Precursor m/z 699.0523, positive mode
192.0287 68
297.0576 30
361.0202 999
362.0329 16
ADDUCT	[2M+Na]+
FORMULA	C13H11FN4O2S2
INSTRUMENT	Bruker timsTOF Pro 2
COLLISION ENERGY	20/40/60 eV combined
CCS	230.9
